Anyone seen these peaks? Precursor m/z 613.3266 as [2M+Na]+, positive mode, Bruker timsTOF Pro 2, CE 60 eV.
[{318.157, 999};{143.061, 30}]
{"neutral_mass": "295.1685", "formula": "C18H21N3O", "fragments": "318.157 C18H21N3NaO+", "smiles": "C1(c2ccc(C)cc2C(=O)NC2CCCc3cn[nH]c32)CC1"}
